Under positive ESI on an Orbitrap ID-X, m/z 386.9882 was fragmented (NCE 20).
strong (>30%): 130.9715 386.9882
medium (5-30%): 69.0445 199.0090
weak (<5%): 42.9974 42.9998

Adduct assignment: [M+H]+
Which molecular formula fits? C16H13Cl3N2OS
Formula, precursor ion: C16H14Cl3N2OS+
Q: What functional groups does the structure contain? benzene ring, thiophene, imidazole, aryl chloride
Assigned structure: Clc1ccc(C(Cn2ccnc2)OCc2ccsc2Cl)c(Cl)c1
Substance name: Tioconazole
